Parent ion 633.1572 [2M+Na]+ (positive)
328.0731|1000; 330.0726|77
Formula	C14H15N3O3S
Instrument	Bruker timsTOF Pro 2
Collision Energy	40 eV
Ccs	253.7
